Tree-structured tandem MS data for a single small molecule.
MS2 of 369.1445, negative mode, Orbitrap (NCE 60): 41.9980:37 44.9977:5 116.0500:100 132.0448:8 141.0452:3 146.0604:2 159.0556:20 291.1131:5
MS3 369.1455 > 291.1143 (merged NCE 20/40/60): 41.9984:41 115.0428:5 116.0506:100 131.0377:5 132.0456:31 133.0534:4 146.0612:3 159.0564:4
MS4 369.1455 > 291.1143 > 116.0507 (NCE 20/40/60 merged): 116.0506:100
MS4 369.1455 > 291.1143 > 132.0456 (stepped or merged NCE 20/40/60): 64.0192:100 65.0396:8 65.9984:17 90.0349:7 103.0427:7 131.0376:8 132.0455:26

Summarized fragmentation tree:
C20H21N2O5- -(C2H6O3)-> C18H15N2O2- -(C10H9NO2)-> C8H6N-
{"adduct": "[M+HCOO]-", "formula": "C19H20N2O3", "smiles": "COc1cccc(C(CNC(=O)c2cc3ccccc3[nH]2)OC)c1"}
